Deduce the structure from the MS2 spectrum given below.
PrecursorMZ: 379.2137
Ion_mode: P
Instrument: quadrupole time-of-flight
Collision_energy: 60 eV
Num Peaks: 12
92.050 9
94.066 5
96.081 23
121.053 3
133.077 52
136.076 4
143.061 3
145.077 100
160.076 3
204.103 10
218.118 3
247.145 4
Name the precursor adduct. [M+H]+. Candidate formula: C22H26N4O2. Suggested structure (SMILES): COc1ccccc1NC(=O)C1CCN(Cc2cnc3c(C)cccn23)CC1.
